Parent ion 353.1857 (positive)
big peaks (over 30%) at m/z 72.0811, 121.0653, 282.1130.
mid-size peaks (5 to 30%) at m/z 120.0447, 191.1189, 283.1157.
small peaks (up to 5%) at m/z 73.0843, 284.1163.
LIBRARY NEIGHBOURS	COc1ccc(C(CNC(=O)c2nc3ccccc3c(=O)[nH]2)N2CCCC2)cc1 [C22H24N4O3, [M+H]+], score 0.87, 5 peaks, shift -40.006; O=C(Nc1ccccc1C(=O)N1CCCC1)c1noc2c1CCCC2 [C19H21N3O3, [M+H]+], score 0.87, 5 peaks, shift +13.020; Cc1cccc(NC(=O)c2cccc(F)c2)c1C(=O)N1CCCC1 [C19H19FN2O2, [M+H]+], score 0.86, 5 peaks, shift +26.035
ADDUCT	[M+H]+
FORMULA	C21H24N2O3
PRECURSOR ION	C21H25N2O3+
NEUTRAL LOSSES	C4H9N (pyrrolidine) to 282.1130
SMILES	c1(OC)ccc(CCC(=O)Nc2ccccc2C(=O)N2CCCC2)cc1
INSTRUMENT	Bruker timsTOF Pro 2
COLLISION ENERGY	20 eV
CCS	180.5
